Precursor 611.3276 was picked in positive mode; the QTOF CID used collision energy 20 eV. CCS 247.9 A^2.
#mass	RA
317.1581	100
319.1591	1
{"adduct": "[2M+Na]+", "neutral_mass": "294.1692", "formula": "C14H22N4O3"}
